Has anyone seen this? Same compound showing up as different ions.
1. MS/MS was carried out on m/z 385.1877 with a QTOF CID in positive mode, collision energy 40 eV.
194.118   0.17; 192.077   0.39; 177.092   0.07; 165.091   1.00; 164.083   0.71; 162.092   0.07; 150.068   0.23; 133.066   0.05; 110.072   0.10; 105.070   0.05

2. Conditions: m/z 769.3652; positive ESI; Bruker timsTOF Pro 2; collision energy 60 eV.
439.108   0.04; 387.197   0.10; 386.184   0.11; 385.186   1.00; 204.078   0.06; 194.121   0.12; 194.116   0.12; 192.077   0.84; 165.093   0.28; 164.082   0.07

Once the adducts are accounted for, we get 384.1804 from 385.1877 as [M+H]+; 384.1790 from 769.3652 as [2M+H]+.
Formula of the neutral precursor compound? C20H24N4O4. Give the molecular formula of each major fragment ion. from the [2M+H]+ precursor, 385.186 C20H25N4O4+; 194.116 C11H16NO2+; 192.077 C9H10N3O2+; 165.093 C10H13O2+; 164.082 C8H10N3O+. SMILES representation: COc1ccc(CCN2CC(C(=O)Nc3ccc(N)nc3)CC2=O)cc1OC.
